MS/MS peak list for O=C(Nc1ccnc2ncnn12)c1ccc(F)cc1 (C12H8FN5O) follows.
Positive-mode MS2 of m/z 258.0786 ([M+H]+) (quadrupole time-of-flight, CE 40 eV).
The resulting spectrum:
123.025:999 95.030:672 75.023:63 74.015:26
